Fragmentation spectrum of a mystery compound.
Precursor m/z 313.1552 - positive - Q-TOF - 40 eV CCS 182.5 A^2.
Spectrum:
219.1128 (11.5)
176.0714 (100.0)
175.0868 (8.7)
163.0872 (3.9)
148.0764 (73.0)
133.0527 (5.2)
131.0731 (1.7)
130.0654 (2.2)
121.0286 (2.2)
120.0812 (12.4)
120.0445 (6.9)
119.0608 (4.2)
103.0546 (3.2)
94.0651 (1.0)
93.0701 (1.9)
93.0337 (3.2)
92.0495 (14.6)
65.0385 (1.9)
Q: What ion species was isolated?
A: [M+H]+
Q: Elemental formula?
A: C18H20N2O3
Q: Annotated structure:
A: CCC(=O)Nc1cccc(C(=O)NCCOc2ccccc2)c1
